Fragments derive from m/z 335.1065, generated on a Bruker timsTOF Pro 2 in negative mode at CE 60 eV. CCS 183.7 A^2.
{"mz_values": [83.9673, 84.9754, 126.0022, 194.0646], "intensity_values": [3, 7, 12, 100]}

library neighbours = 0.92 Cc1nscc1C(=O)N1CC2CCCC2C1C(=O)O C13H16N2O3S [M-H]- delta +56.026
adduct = [M+CH3COO]-
candidate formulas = C14H16N2O2S (-2.2 ppm), C8H19Cl2FN4O (+2.4 ppm), C9H11F3N6O (-7.2 ppm); 37 CHNOPSFCl formulas within 10 ppm
formula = C14H16N2O2S
fragments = 194.0646 C10H12NOS-, 126.0022 C5H4NOS-, 84.9754 C3HOS-, 83.9673 C3OS-
rdbe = 8
smiles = O=C1NCCCC1NC(=O)C1CSc2ccccc21
name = N-(2-oxopiperidin-3-yl)-2,3-dihydro-1-benzothiophene-3-carboxamide
